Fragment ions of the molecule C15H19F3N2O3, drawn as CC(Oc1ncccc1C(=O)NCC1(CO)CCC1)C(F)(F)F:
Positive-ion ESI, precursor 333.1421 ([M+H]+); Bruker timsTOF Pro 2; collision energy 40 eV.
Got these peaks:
**large, >30%** 122.024 [C6H4NO2+], 218.043 [C9H7F3NO2+]
**medium, 5-30%** 94.029 [C5H4NO+], 198.036 [C9H6F2NO2+]
**small, <5%** 81.070 [C6H9+], 106.029 [C6H4NO+], 124.020
